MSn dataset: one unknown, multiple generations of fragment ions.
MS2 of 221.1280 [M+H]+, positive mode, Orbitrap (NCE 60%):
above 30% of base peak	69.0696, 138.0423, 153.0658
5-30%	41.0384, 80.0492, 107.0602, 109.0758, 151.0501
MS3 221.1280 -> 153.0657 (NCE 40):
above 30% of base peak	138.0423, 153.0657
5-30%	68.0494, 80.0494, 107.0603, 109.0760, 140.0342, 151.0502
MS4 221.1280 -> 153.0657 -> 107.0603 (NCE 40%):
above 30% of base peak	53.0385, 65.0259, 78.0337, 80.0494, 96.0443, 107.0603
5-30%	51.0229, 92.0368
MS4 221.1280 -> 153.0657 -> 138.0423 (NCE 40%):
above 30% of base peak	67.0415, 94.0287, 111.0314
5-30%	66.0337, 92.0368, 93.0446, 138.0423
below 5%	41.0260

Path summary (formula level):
C12H17N2O2+ -(C5H8)-> C7H9N2O2+ -(CH2O2)-> C6H7N2+
C12H17N2O2+ -(C5H8)-> C7H9N2O2+ -(CH3)-> C6H6N2O2+
1. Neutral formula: C12H16N2O2
2. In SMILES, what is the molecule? CN(c1cc(C(=O)O)ccn1)C1CCCC1
